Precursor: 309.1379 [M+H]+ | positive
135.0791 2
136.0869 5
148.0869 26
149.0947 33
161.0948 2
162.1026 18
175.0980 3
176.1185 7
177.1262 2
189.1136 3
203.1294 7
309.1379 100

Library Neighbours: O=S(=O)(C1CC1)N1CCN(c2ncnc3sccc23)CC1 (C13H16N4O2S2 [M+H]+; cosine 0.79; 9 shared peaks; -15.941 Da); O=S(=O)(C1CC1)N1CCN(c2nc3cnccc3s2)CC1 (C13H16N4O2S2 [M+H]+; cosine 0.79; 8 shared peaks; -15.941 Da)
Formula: C14H20N4O2S
Fragments: 203.1294 C11H15N4+; 176.1185 C10H14N3+; 175.0980 C9H11N4+; 162.1026 C9H12N3+; 149.0947 C8H11N3+; 148.0869 C8H10N3+; 136.0869 C7H10N3+
Smiles: O=S(=O)(C1CC1)N1CCN(c2ncnc3c2CCC3)CC1
Name: 1-{5H,6H,7H-cyclopenta[d]pyrimidin-4-yl}-4-(cyclopropanesulfonyl)piperazine
Instrument: Orbitrap ID-X
Collision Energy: stepped or merged NCE 20/60
